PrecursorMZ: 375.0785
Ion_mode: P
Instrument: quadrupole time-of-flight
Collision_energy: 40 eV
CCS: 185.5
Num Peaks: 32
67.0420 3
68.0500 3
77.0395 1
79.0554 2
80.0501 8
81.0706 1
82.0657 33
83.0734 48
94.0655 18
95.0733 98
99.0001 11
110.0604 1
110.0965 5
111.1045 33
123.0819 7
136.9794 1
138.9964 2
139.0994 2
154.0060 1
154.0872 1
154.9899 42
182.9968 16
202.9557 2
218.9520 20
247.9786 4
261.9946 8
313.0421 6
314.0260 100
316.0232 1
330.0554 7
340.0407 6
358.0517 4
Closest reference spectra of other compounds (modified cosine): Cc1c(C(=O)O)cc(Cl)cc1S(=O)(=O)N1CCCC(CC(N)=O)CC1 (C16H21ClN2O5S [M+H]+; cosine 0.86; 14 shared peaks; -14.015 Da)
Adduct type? [M+H]+
So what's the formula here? C15H19ClN2O5S
SMILES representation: NC(=O)CC1CCCN(S(=O)(=O)c2ccc(C(=O)O)c(Cl)c2)CC1
Putative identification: 4-{[4-(carbamoylmethyl)azepan-1-yl]sulfonyl}-2-chlorobenzoic acid
